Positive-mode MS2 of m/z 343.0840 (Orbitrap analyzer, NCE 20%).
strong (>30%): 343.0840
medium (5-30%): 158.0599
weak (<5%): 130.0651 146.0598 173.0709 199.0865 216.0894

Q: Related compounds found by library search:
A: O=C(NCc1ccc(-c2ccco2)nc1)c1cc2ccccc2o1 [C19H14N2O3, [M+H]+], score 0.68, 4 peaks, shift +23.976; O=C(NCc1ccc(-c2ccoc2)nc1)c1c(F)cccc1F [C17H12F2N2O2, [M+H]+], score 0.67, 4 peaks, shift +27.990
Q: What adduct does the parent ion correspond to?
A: [M+H]+
Q: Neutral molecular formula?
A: C18H15ClN2O3
Q: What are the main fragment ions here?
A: 199.0865 C12H11N2O+, 158.0599 C10H8NO+
Q: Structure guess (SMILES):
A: O=C(COc1ccc(Cl)cc1)NCc1cccnc1-c1ccco1
